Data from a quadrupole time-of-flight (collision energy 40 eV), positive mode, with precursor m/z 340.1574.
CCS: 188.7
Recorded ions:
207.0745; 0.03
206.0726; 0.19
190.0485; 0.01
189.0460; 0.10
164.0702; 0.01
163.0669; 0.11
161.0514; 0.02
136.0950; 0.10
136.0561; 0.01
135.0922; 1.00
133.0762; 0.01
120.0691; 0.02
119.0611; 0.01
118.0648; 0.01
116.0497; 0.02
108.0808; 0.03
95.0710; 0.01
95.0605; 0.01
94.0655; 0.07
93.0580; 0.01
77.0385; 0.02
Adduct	[M+H]+
Neutral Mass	339.1495
Candidate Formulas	C18H18FN5O (+1.7 ppm), C10H25N7O2S2 (-2.9 ppm), C21H17N5 (+5.1 ppm); 42 CHNOPSFCl formulas within 10 ppm
Formula	C18H18FN5O
Fragments	206.0726 C10H9FN3O+; 163.0669 C9H8FN2+; 135.0922 C8H11N2+
Smiles	Cn1ncc2c1CCCC2NC(=O)c1ccc(-n2cccn2)c(F)c1
